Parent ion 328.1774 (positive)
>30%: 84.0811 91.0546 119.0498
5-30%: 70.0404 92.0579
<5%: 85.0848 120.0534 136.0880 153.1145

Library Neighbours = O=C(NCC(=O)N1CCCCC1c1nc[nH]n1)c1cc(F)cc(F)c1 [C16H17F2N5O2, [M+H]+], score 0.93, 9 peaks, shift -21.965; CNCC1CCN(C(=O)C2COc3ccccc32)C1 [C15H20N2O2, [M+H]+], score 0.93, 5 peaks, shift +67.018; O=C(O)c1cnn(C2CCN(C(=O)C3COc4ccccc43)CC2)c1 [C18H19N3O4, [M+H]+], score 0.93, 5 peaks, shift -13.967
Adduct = [M+H]+
Neutral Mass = 327.1695
Formula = C17H21N5O2
Precursor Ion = C17H22N5O2+
Rdbe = 10
Smiles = Cc1ccccc1C(=O)NCC(=O)N1CCCCC1c1nc[nH]n1
Instrument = Bruker timsTOF Pro 2
Collision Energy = 60 eV
Ccs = 178.8
